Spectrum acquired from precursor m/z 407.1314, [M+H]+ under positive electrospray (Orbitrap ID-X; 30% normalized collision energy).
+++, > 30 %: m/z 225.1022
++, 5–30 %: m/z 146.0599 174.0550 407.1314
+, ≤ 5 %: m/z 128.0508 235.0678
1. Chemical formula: C22H16F2N4O2
2. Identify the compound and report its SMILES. O=C(c1nccc2ccccc12)N1CCCC1c1nc(-c2ccc(F)cc2F)no1
3. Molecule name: 1-{2-[3-(2,4-DIFLUOROPHENYL)-1,2,4-OXADIAZOL-5-YL]PYRROLIDINE-1-CARBONYL}ISOQUINOLINE
